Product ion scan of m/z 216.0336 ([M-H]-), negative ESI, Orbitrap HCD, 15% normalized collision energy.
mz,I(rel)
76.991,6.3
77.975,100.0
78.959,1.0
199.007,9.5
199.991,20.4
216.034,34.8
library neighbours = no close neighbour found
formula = C7H9FN3O2P
smiles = NP(N)(=O)NC(=O)c1ccc(F)cc1
name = Flurofamide
